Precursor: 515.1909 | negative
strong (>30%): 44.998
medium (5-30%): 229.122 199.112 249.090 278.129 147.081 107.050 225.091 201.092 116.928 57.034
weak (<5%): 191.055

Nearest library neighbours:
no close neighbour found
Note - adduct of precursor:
[M+HCOO]-
What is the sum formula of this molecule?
C26H30O8
Hydrogen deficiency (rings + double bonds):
12
Likely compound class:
Triterpenoids
Natural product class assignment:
Terpenoids > Triterpenoids
Propose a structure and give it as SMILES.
CC1(C)OC2CC(=O)OCC23C1CC(=O)C1(C)C3CCC2(C)C(c3ccoc3)OC(=O)C3OC321
What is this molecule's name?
Limonin
Occurs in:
Citrus reticulata, Citrus medica, Citrus deliciosa, among others
Instrument:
Orbitrap ID-X
Collision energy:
NCE 60%
